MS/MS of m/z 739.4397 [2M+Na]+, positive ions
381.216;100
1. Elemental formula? C21H30N2O3
2. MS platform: Bruker timsTOF Pro 2
3. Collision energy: 60 eV
4. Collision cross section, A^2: 272.3
